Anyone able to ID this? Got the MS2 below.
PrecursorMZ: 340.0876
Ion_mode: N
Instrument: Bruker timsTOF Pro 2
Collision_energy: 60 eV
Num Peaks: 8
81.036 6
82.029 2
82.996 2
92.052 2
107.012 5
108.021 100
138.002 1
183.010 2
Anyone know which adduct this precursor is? [M-H]-
MolecularFormula: C16H15N5O2S
In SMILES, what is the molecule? O=C(CNC(=O)c1ccsc1)Nc1cnn(Cc2ccncc2)c1
